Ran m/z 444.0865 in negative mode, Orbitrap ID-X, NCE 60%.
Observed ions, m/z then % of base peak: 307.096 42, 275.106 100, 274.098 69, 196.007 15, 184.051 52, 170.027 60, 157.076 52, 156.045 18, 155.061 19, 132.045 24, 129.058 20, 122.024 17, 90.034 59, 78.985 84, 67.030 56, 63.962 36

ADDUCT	[M+HCOO]-
FORMULA	C19H17N3O5S
SMILES	CS(=O)(=O)c1cc(NC(=O)c2ccc(Cn3cccn3)cc2)cc(C(=O)O)c1
